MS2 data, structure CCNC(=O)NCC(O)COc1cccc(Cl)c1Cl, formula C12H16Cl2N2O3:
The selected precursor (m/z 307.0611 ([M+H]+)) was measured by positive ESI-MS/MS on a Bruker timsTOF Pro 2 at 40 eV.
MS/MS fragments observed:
- INTENSE, > 30 %: 74.060 111.000 137.015 146.976 172.993 174.972
- MODERATE, 5–30 %: 102.046 112.007 131.050 144.961 165.011 166.018 200.987
